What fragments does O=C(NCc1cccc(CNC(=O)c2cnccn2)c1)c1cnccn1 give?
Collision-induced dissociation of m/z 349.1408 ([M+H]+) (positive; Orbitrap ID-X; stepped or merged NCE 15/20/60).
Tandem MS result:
strong, over 30%:
226.0972 [C13H12N3O+], 97.0393
medium, 5 to 30%:
119.0726 [C8H9N+], 121.0645, 125.0343, 349.1395 [C18H17N6O2+]
weak, up to 5%:
209.0709 [C13H9N2O+], 181.0760, 91.0539 [C7H7+], 79.0288 [C4H3N2+]
